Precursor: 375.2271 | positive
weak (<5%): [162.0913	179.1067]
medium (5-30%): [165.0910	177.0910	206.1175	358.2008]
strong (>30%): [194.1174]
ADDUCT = [M+H]+
FORMULA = C21H30N2O4
SMILES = COc1cc(CCN)c(Cc2cc(OC)c(OC)cc2CCN)cc1OC
INSTRUMENT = Orbitrap ID-X
COLLISION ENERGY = 30% (normalized)
